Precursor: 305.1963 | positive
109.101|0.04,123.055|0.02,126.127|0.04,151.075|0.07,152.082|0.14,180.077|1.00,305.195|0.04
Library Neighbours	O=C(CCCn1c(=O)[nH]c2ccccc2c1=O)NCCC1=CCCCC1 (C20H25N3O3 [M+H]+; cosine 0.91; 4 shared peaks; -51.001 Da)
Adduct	[M+H]+
Neutral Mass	304.1899
Candidate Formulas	C11H25ClN8 (-0.2 ppm), C11H24F4N4O (+1.3 ppm), C16H32OS2 (-1.4 ppm), C16H24N4O2 (-3.0 ppm); 6 CHNOPSFCl formulas within 5 ppm
Formula	C16H24N4O2
Fragments	180.077 C8H10N3O2+, 152.082 C7H10N3O+, 126.127 C8H16N+, 109.101 C8H13+
Groups	amide, pyrimidine
Smiles	CCc1cc(=O)n(CC(=O)NCCC2=CCCCC2)c(N)n1
Instrument	Orbitrap ID-X
Collision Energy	NCE 20/30/60 merged
